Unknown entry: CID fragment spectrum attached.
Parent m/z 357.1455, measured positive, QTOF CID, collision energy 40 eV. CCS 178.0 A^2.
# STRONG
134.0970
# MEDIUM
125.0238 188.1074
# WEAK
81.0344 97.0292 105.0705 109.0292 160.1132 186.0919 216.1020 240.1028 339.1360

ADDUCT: [M+H]+
FORMULA: C19H20N2O5
GROUPS: carboxylic acid; amide; lactam; benzene ring; furan
SMILES: Cc1cccc(N2CC(C(=O)NCc3ccc(C(=O)O)o3)CC2=O)c1C
